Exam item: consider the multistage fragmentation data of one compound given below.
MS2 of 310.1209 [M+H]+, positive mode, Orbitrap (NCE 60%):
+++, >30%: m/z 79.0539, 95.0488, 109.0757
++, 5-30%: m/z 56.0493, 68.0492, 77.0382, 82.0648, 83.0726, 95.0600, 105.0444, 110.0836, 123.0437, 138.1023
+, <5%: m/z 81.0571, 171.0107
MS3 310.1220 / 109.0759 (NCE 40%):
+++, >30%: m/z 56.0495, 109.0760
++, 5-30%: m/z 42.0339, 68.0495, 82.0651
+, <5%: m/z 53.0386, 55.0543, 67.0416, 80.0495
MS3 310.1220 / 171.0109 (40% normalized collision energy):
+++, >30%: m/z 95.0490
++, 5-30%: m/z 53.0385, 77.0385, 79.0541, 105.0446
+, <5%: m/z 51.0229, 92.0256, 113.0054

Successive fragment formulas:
C14H20N3O3S+, minus C8H11NO3S gives C6H9N2+
C14H20N3O3S+, minus C7H13N3 gives C7H7O3S+
Formula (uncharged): C14H19N3O3S. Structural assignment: COc1ccccc1S(=O)(=O)N(C)Cc1cnn(C)c1C.
